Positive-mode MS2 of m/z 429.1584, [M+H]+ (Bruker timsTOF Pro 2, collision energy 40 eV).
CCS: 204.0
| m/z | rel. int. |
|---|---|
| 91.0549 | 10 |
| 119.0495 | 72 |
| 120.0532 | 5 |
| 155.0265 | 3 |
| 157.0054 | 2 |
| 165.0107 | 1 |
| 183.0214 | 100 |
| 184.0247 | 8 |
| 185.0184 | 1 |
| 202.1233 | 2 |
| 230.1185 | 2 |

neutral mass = 428.1503
precursor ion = C23H26ClN2O4+
fragments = 183.0214 C9H8ClO2+, 119.0495 C8H7O+, 91.0549 C7H7+
formula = C23H25ClN2O4
smiles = Cc1ccc(C(=O)N2CCCC(C(=O)NCc3cc(Cl)c4c(c3)OCCO4)C2)cc1
name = N-[(8-chloro-2,3-dihydro-1,4-benzodioxin-6-yl)methyl]-1-(4-methylbenzoyl)piperidine-3-carboxamide
